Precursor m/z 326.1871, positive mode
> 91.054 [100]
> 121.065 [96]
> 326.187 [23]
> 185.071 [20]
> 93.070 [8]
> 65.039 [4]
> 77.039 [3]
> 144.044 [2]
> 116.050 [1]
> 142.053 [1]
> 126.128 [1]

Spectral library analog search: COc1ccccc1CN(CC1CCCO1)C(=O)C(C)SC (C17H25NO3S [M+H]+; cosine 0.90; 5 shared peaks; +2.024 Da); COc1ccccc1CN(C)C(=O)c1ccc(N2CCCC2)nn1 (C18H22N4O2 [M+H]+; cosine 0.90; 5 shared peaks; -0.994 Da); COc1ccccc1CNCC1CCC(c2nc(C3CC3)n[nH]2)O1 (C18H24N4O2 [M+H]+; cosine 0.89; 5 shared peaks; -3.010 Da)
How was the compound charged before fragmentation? [M+H]+
MONOISOTOPIC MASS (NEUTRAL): 325.1790
Anyone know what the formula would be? C19H23N3O2
Write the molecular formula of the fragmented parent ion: C19H24N3O2+
Top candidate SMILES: COc1ccccc1CN(C(=O)c1cc(N(C)C)ccn1)C1CC1
Record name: N-cyclopropyl-4-(dimethylamino)-N-[(2-methoxyphenyl)methyl]pyridine-2-carboxamide
MS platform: Bruker timsTOF Pro 2
Which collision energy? 20/40/60 eV combined
CCS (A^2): 177.3
